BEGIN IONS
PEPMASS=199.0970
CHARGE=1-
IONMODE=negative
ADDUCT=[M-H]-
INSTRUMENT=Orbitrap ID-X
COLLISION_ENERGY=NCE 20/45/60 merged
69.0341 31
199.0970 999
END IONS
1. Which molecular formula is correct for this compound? C10H16O4
2. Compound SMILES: O=C(O)C1CCOC2(CCOCC2)C1
